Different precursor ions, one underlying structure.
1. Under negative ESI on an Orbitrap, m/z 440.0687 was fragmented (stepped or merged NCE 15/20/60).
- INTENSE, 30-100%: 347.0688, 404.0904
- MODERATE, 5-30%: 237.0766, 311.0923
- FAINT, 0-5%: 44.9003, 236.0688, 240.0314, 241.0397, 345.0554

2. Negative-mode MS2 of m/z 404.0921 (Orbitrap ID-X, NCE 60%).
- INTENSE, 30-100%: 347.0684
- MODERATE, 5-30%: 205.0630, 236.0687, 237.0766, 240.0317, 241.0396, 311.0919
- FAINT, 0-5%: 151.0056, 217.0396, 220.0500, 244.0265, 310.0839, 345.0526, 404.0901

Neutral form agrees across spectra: 405.0993 from 440.0687 as [M+Cl]-; 405.0994 from 404.0921 as [M-H]-.
Question: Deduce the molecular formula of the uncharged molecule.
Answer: C21H16ClN5O2
Question: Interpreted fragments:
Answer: from the [M+Cl]- precursor, 404.0904 C21H15ClN5O2-, 347.0688 C19H12ClN4O-, 311.0923 C19H11N4O-
Question: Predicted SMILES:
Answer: CNC(=O)c1cc(C(=O)c2ccc3nc(Nc4ccc(Cl)cc4)[nH]c3c2)ccn1
Question: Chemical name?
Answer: 4-{2-[(4-CHLOROPHENYL)AMINO]-1H-1,3-BENZODIAZOLE-5-CARBONYL}-N-METHYLPYRIDINE-2-CARBOXAMIDE
